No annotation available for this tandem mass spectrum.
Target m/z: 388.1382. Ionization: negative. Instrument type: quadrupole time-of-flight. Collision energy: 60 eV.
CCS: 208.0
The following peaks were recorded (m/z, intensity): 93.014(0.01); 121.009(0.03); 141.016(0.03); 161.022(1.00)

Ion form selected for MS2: [M-H]-
Elemental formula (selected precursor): C18H21F3NO5-
Best-fit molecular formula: C18H22F3NO5
List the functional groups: carboxylic acid; amide; benzene ring; trifluoromethyl
Give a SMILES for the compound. CC(Oc1ccccc1C(F)(F)F)C(=O)N(CCC(=O)O)C1CCOCC1
